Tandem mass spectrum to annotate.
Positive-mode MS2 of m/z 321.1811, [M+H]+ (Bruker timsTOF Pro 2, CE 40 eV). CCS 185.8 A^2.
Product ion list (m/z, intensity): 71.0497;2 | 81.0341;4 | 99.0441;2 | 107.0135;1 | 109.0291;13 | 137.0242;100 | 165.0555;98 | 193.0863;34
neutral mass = 320.1736
precursor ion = C17H25N2O4+
fragments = 193.0863 C11H13O3+; 165.0555 C9H9O3+; 109.0291 C6H5O2+
formula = C17H24N2O4
rdbe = 7
groups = amide; lactam; benzene ring
smiles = CCOc1ccc(C(=O)NC2CCC(=O)N(C)C2)cc1OCC
